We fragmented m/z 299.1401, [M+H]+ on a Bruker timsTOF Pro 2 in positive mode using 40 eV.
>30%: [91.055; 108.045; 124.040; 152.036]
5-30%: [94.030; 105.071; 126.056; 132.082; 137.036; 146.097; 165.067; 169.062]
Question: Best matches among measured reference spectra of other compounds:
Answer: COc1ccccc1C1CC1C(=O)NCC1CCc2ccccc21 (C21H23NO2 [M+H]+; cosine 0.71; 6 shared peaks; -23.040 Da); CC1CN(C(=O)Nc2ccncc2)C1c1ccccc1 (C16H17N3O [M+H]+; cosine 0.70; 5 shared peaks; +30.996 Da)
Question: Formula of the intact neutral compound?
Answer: C17H18N2O3
Question: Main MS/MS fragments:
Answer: 152.036 C7H6NO3+, 137.036 C6H5N2O2+, 124.040 C6H6NO2+, 108.045 C6H6NO+, 91.055 C7H7+
Question: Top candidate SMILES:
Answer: COc1cc(=O)[nH]cc1C(=O)NC1(C)CC1c1ccccc1
